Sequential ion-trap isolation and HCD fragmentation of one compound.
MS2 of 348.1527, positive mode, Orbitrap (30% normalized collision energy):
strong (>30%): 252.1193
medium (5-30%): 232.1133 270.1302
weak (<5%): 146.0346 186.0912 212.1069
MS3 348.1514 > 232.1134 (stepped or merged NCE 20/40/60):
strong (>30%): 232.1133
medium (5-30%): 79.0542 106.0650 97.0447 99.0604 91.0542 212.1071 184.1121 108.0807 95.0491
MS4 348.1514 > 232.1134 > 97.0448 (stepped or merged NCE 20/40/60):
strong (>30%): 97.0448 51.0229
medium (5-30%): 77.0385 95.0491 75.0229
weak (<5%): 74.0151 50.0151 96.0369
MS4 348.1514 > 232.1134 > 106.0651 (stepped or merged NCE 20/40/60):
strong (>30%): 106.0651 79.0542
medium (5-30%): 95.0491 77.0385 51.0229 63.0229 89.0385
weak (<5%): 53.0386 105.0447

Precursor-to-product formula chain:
C18H20F2N3O2+ -(C4H5FN2O)-> C14H15FNO+ -(C8H9NO)-> C6H6F+
C18H20F2N3O2+ -(C4H5FN2O)-> C14H15FNO+ -(C7H7FO)-> C7H8N+
Question: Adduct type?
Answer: [M+H]+
Question: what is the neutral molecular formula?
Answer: C18H19F2N3O2
Question: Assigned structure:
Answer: C1CC(C(=O)Nc2cccc(Cn3cccnc3=O)c2)CC(F)(F)C1
